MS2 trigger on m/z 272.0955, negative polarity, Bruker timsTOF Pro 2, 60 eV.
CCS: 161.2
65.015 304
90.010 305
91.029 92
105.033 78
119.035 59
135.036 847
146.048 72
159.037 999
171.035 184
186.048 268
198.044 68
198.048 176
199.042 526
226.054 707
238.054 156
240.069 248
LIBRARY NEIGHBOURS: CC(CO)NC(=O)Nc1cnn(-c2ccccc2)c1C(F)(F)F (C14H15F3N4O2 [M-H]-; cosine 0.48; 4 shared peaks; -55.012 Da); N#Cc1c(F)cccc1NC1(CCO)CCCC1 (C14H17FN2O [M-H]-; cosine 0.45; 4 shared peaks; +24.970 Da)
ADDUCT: [M-H]-
FORMULA: C13H12FN5O
SMILES: OCCn1ncc2c(Nc3ccc(F)cc3)ncnc21
